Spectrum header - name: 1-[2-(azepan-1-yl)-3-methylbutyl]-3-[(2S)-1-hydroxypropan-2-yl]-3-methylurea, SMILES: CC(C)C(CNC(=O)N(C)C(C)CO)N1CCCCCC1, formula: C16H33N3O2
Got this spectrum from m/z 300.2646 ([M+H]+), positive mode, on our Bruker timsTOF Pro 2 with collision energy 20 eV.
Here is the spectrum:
300.2655 100 C16H34N3O2+
201.1604 91 C10H21N2O2+
211.1810 63 C12H23N2O+
116.0713 8 C5H10NO2+
90.0921 5 C4H12NO+
Collision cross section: 176.0
